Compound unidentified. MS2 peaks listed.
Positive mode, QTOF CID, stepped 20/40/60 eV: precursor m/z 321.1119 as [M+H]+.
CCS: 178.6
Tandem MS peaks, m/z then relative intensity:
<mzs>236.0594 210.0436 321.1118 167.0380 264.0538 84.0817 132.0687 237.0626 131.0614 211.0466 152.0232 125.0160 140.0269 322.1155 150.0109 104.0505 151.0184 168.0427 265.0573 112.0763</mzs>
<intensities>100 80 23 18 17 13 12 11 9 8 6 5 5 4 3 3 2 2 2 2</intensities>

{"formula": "C15H17ClN4O2", "smiles": "Cc1cc(Cl)ccc1-n1cnc(=O)n1C(C)C(=O)NC1CC1"}
